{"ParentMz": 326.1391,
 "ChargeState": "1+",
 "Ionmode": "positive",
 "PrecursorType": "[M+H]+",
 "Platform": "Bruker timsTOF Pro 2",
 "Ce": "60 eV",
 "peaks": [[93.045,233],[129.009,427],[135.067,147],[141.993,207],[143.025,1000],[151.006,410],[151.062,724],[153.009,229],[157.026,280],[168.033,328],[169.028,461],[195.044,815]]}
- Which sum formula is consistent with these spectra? C14H20ClN5O2
- Predicted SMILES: COC1CC(C(=O)N2CCCC2)N(c2ncnc(N)c2Cl)C1
